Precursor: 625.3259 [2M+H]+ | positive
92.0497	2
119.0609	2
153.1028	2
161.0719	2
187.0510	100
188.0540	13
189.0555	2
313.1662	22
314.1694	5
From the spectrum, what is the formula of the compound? C17H20N4O2. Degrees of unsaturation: 10. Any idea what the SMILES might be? Cc1ccn2c(=O)c(C(=O)N3C4CCNCC3CC4)cnc2c1. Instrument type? Bruker timsTOF Pro 2. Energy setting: 60 eV. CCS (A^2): 241.7.
